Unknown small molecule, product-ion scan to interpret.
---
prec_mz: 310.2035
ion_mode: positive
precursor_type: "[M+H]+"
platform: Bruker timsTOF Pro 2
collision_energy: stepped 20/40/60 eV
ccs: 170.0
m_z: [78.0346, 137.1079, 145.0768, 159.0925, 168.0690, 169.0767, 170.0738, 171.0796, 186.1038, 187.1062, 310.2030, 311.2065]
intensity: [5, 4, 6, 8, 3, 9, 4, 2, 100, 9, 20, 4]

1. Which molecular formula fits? C18H23N5
2. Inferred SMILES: n1ccccc1-n1nc(C)c(CN2CCCC(CC#N)C2)c1C
3. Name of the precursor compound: 2-(1-{[3,5-dimethyl-1-(pyridin-2-yl)-1H-pyrazol-4-yl]methyl}piperidin-3-yl)acetonitrile
